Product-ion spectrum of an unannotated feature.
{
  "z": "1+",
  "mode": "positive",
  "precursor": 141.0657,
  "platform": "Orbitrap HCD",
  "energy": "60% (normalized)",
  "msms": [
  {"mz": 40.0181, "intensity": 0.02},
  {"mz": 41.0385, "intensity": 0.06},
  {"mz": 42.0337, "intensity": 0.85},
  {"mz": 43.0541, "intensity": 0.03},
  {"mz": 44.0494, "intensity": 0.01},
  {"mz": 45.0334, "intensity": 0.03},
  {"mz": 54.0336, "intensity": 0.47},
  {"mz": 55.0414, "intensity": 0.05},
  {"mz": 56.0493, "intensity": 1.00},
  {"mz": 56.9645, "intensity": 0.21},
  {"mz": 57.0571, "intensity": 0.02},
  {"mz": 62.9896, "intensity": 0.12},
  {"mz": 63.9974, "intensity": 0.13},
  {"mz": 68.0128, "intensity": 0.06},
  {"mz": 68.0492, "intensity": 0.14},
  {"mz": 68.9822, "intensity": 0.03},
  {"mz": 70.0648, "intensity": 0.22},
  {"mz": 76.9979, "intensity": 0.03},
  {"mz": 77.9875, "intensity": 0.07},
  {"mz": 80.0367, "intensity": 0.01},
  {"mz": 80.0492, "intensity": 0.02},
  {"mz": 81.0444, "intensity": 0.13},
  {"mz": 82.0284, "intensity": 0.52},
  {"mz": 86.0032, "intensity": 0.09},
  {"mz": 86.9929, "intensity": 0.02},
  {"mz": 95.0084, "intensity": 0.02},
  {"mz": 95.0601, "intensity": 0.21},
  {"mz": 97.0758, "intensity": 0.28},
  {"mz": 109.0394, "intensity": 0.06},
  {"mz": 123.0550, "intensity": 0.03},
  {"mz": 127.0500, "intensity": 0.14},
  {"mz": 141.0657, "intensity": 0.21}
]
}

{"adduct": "[M+H]+", "fragments": "127.0500 C5H7N2O2+; 97.0758 C5H9N2+; 95.0601 C5H7N2+", "neutral_losses": "CO2 (carbon dioxide) to 97.0758, CH2O2 (formic acid (or H2O + CO)) to 95.0601", "formula": "C6H8N2O2", "smiles": "Cc1ncn(C)c1C(=O)O"}
